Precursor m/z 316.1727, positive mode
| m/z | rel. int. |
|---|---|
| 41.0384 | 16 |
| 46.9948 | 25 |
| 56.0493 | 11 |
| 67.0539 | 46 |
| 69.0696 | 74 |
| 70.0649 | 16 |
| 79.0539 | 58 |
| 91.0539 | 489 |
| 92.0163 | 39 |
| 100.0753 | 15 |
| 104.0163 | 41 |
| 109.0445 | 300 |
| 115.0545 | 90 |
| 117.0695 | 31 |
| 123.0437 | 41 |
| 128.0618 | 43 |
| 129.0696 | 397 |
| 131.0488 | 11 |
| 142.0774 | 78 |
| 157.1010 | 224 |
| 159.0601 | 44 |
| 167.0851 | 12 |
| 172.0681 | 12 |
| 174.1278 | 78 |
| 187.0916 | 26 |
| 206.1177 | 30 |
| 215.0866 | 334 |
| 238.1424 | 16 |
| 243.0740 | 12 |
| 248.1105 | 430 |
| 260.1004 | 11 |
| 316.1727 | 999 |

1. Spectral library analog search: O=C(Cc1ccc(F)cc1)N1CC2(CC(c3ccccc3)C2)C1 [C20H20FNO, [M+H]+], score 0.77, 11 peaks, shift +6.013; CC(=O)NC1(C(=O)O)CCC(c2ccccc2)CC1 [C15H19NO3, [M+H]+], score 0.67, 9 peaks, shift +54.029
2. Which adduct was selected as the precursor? [M+H]+
3. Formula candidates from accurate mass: C19H25NOS (-0.8 ppm), C13H28Cl2FN3 (+3.1 ppm), C10H25N3O8 (+4.0 ppm); 11 CHNOPSFCl formulas within 5 ppm
4. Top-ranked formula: C19H25NOS
5. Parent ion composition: C19H26NOS+
6. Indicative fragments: 91.0539 = benzyl/tropylium
7. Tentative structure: O=C(CSC1CCCC1)N1CC2(CC(c3ccccc3)C2)C1
8. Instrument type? Orbitrap ID-X
9. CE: NCE 15/20/30/60 merged
